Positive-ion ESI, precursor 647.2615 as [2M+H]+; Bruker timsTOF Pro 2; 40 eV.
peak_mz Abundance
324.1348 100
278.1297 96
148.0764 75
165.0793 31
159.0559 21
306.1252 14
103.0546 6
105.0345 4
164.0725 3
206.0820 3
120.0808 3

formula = C18H17N3O3
fragments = 324.1348 C18H18N3O3+; 278.1297 C17H16N3O+; 148.0764 C9H10NO+
groups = ester; aniline nitrogen; benzene ring
smiles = CN(C)c1cccc(C(=O)OCc2nnc(-c3ccccc3)o2)c1
